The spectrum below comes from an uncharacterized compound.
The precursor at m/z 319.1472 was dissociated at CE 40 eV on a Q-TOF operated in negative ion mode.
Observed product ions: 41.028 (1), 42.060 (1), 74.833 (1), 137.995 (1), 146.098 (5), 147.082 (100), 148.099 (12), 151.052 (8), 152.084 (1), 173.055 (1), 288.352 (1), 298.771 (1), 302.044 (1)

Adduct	[M-H]-
Formula	C17H21FN2O3
Name	(2S,4R)-4-fluoro-1-[2-(5,6,7,8-tetrahydronaphthalen-2-yloxy)acetyl]pyrrolidine-2-carboxamide
Smiles	FC1CC(C(N)=O)N(C(=O)COc2ccc3c(c2)CCCC3)C1
